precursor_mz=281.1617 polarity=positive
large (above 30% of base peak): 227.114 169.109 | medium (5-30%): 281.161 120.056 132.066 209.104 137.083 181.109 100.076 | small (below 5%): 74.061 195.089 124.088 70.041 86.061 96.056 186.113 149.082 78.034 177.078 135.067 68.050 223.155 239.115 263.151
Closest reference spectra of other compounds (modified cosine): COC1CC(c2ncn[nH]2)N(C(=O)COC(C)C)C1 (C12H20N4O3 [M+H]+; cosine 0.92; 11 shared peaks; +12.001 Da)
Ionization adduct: [M+H]+
Molecule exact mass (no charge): 280.1535
Formula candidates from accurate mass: C13H20N4O3 (+3.2 ppm), C12H25ClN2O3 (-3.4 ppm), C11H22F2N4S (+3.9 ppm), C12H24O7 (+7.9 ppm), C8H18F2N8O (-9.8 ppm); 13 CHNOPSFCl formulas within 10 ppm
Which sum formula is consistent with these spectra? C13H20N4O3
What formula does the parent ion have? C13H21N4O3+
Fragment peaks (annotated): 227.114 C9H15N4O3+; 209.104 C9H13N4O2+; 181.109 C8H13N4O+; 169.109 C7H13N4O+; 137.083 C6H9N4+; 132.066 C5H10NO3+; 120.056 C6H6N3+; 100.076 C5H10NO+
Detected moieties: amide, methoxy, pyrrolidine
Can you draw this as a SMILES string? COC1CC(c2ncn[nH]2)N(C(=O)COCC2CC2)C1
Which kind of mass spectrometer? Bruker timsTOF Pro 2
CE: stepped 20/40/60 eV
CCS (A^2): 163.9
